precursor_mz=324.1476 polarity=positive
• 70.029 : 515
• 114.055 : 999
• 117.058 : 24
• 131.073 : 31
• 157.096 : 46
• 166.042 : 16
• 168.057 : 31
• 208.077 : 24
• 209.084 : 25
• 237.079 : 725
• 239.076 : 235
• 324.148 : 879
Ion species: [M+H]+. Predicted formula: C16H22ClN3O2. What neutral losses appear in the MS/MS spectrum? C4H9NO (morpholine) to 237.079. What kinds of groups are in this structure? aniline nitrogen, urea, benzene ring, piperazine, morpholine, aryl chloride. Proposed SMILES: Cc1c(Cl)cccc1N1CCN(C(=O)N2CCOCC2)CC1. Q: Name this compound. 4-[4-(3-chloro-2-methylphenyl)piperazine-1-carbonyl]morpholine. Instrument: Bruker timsTOF Pro 2. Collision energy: stepped 20/40/60 eV. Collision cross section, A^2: 174.4.
